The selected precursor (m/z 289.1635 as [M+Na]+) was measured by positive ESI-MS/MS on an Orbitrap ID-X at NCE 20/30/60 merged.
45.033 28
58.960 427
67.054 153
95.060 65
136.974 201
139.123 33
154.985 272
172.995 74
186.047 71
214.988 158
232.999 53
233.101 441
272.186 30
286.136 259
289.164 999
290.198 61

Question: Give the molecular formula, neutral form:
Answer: C13H22N4O2
Question: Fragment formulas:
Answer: 233.101 C9H14N4NaO2+, 95.060 C5H7N2+, 67.054 C5H7+
Question: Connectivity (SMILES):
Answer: CC(C)(C)n1cc(C(=O)NCC2CCCCO2)nn1
